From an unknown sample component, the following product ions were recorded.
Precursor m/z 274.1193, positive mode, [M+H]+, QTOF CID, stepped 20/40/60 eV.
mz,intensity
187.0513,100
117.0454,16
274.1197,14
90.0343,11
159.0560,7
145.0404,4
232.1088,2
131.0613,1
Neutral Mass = 273.1113
Precursor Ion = C14H16N3O3+
Fragments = 187.0513 C10H7N2O2+, 159.0560 C9H7N2O+, 145.0404 C8H5N2O+, 117.0454 C7H5N2+, 90.0343 C6H4N+
Formula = C14H15N3O3
Rdbe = 9
Smiles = Cc1nc(-c2cccc(C(=O)N3CCOCC3)c2)no1
